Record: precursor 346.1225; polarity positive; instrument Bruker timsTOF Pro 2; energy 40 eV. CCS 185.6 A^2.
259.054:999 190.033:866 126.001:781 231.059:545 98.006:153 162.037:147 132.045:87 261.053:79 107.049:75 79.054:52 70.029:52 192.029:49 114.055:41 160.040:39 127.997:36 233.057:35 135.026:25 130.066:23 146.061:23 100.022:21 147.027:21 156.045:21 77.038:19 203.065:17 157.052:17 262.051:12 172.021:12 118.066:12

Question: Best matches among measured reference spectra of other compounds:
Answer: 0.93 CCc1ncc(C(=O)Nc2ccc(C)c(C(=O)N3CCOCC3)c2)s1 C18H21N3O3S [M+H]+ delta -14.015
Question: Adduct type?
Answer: [M+H]+
Question: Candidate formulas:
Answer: C17H16F5NO (+0.1 ppm), C17H19N3O3S (+1.5 ppm), C14H20FN3O4S (-1.8 ppm), C13H18F2N5O2P (-4.0 ppm), C9H17F6N3O4 (+8.4 ppm); 73 CHNOPSFCl formulas within 10 ppm
Question: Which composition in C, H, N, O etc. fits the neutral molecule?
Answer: C17H19N3O3S
Question: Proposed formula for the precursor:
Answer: C17H20N3O3S+
Question: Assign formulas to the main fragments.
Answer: 259.054 C13H11N2O2S+; 231.059 C12H11N2OS+; 132.045 C8H6NO+; 126.001 C5H4NOS+; 98.006 C4H4NS+
Question: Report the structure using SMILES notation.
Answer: Cc1ncc(C(=O)Nc2ccc(C)c(C(=O)N3CCOCC3)c2)s1
